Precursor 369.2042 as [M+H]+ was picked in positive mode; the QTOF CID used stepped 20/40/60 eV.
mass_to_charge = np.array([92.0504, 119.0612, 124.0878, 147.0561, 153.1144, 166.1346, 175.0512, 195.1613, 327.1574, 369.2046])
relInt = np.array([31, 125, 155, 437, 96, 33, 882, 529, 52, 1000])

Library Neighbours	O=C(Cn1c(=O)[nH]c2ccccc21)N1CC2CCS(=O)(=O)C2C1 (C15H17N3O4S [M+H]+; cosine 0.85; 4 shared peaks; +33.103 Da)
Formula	C19H24N6O2
Smiles	n1(C)c(=O)[nH]c2ccc(C(=O)N3CCCC(c4nncn4C(C)C)C3)cc21
